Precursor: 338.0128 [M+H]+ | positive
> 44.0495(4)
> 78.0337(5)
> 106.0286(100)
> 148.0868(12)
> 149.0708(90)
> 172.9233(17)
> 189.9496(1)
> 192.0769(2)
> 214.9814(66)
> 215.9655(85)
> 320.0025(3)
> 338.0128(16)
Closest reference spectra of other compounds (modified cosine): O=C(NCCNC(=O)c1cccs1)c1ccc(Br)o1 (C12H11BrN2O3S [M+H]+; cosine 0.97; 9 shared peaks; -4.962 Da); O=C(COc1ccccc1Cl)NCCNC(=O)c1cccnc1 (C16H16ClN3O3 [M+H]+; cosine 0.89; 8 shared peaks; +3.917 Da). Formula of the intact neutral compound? C13H12BrN3O3. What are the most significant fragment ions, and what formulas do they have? 215.9655 C7H7BrNO2+; 214.9814 C7H8BrN2O+; 172.9233 C5H2BrO2+; 149.0708 C8H9N2O+; 148.0868 C8H10N3+; 106.0286 C6H4NO+; 78.0337 C5H4N+; 44.0495 C2H6N+. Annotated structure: O=C(NCCNC(=O)c1ccc(Br)o1)c1cccnc1. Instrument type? Orbitrap ID-X. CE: NCE 30%.
